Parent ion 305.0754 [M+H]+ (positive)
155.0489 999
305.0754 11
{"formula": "C18H12N2OS", "fragments": "155.0489 C11H7O+", "smiles": "O=C(Nc1nc2ccccc2s1)c1ccc2ccccc2c1", "instrument": "Orbitrap ID-X", "collision_energy": "NCE 30"}
